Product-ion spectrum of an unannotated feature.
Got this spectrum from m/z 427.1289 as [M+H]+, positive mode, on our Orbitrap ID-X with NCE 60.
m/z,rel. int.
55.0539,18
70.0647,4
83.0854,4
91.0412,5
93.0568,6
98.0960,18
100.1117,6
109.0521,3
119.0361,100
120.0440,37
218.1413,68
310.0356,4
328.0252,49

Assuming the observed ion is [M+H]+, M is 427.1289 - 1.0073 = 426.1216 Da.
The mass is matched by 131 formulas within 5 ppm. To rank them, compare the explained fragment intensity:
C20H21F3N2O3S -2.1 ppm, 99%
C25H18N2O5 +0.1 ppm, 85%
C17H19F5N2O5 +0.5 ppm, 85%
C20H21F3N2O3S (-2.1 ppm, RDBE 10) gives the best fit to the product ions.
Peak-by-peak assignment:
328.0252 C14H9F3NO3S+, loss of C6H13N
218.1413 C13H18N2O+, loss of C7H4F3O2S
120.0440 C7H6NO+, loss of C13H16F3NO2S
119.0361 C7H5NO+, loss of C13H17F3NO2S
100.1117 C6H14N+, loss of C14H8F3NO3S
98.0960 C6H12N+, loss of C14H10F3NO3S
93.0568 C6H7N+, loss of C14H15F3NO3S
91.0412 C6H5N+, loss of C14H17F3NO3S
55.0539 C4H7+, loss of C16H15F3N2O3S
Portions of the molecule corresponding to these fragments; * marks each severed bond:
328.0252 *C(=O)c1ccc(NS(=O)(=O)c2cccc(C(F)(F)F)c2)cc1
218.1413 *Nc1ccc(C(=O)N2CCCCCC2)cc1
120.0440 *Nc1ccc(C(*)=O)cc1
119.0361 *Nc1ccc(C(*)=O)cc1
Conclusion: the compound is FC(F)(F)c1cccc(S(=O)(=O)Nc2ccc(C(=O)N3CCCCCC3)cc2)c1, formula C20H21F3N2O3S.
